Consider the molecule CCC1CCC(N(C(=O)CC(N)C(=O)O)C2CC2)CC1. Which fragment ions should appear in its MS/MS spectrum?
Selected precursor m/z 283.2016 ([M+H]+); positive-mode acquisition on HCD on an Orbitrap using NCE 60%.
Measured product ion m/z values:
**major [30-100%]** 58.065 69.070 74.023
**moderate [5-30%]** 41.038 43.018 44.049 46.029 55.054
**minor [0-5%]** 67.054 70.028 82.065 111.116 127.086
